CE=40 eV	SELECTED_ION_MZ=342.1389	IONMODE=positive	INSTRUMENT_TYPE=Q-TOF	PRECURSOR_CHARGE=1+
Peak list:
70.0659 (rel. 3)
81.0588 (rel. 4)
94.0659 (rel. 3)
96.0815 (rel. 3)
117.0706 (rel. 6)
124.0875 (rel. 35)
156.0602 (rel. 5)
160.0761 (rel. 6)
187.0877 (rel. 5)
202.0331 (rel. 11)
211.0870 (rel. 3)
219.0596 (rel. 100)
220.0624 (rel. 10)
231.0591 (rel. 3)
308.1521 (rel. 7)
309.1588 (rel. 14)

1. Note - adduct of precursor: [M+H]+
2. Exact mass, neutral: 341.1310
3. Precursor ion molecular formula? C17H20N5OS+
4. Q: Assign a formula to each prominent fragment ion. 219.0596 C11H11N2OS+; 202.0331 C11H8NOS+; 124.0875 C6H10N3+
5. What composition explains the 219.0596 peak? C11H11N2OS+
6. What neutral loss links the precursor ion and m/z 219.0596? C6H9N3
7. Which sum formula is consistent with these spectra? C17H19N5OS
8. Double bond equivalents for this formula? 11
9. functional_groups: thioether; benzene ring; pyrimidine
10. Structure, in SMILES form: Cc1c(-c2ccccc2)[nH]c(SCc2n[nH]c(C(C)C)n2)nc1=O
11. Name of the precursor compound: 5-methyl-6-phenyl-2-({[5-(propan-2-yl)-1H-1,2,4-triazol-3-yl]methyl}sulfanyl)-1,4-dihydropyrimidin-4-one
